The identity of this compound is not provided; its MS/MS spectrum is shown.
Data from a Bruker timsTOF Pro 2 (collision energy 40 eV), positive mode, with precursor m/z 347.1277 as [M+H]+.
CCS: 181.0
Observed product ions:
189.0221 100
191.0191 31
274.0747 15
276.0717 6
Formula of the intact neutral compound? C17H19ClN4O2. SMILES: CCNC(=O)CN(CC)C(=O)c1ccnc(-c2ccc(Cl)cc2)n1.
